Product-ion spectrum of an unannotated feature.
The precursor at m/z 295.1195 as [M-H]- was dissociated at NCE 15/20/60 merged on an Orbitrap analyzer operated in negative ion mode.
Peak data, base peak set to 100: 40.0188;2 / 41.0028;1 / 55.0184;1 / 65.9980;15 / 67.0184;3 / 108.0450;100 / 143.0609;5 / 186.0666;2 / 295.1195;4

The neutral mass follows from [M-H]- as 295.1195 + 1.0073 = 296.1268 Da.
Entry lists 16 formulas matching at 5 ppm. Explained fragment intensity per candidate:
C8H20N6O4S +0.3 ppm, 100%
C16H16N4O2 -1.9 ppm, 100%
C11H16F4N4O +2.5 ppm, 96%
C8H18ClFN8O -2.8 ppm, 100%
C9H13FN10O +3.4 ppm, 100%
Tie-break: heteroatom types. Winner C16H16N4O2 (-1.9 ppm, RDBE 11); runner-up C8H20N6O4S needs more element kinds.
Fragments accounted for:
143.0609 C9H7N2-, loss of C7H8N2O2
108.0450 C6H6NO-, loss of C10H9N3O
65.9980 C3NO-, loss of C13H15N3O
Likely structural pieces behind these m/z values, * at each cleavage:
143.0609 *C(C)c1nc2ccccc2[nH]1
108.0450 *c1cc(C2CC2)on1
65.9980 *c1cc(*)on1
Formula C16H16N4O2 - structure CC(NC(=O)c1cc(C2CC2)on1)c1nc2ccccc2[nH]1.
